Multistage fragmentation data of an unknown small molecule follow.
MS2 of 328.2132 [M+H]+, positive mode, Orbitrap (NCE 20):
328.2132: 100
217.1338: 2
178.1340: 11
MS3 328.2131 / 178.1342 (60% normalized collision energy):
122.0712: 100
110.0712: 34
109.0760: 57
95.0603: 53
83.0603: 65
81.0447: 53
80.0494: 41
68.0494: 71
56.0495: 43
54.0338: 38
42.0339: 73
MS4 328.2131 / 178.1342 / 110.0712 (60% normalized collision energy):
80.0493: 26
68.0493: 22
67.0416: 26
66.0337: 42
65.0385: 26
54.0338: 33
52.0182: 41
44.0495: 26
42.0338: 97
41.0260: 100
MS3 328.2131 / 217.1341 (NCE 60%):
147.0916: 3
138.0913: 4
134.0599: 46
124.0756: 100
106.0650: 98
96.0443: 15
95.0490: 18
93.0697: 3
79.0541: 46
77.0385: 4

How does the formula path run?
C18H26N5O+, minus C8H10N2O gives C10H16N3+, minus C5H8 gives C5H8N3+
C18H26N5O+, minus C5H9N3 gives C13H17N2O+
Question: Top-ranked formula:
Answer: C18H25N5O
Question: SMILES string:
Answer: CCc1cncc(C(=O)NC2CCCN(c3cc(C)nn3C)C2)c1
